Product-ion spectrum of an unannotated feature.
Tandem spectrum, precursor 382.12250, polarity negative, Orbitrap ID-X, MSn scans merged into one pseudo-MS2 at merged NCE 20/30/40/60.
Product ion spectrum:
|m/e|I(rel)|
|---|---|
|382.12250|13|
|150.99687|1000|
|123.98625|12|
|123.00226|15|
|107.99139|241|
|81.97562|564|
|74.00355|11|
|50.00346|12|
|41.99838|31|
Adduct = [M-H]-
Formula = C20H21N3O3S
Smiles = O=C(NCCn1cnc2ccsc2c1=O)C1(c2ccccc2)CCOCC1
